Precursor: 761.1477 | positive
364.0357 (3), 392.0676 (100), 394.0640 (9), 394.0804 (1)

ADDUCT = [2M+Na]+
FORMULA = C18H15N3O4S
RDBE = 13
INSTRUMENT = Bruker timsTOF Pro 2
COLLISION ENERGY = 60 eV
CCS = 248.4
